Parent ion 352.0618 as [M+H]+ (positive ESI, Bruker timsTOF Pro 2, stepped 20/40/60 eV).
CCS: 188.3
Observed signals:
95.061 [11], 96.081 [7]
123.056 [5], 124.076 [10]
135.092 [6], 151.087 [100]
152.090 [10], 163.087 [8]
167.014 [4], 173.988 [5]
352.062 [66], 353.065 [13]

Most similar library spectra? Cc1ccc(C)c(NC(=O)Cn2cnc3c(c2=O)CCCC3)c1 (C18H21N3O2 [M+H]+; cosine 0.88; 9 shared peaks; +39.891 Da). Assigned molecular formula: C16H15Cl2N3O2. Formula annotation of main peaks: 173.988 C7H6Cl2N+; 163.087 C9H11N2O+; 151.087 C8H11N2O+; 135.092 C8H11N2+; 95.061 C5H7N2+. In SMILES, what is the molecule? O=C(Cn1cnc2c(c1=O)CCCC2)Nc1ccc(Cl)c(Cl)c1.
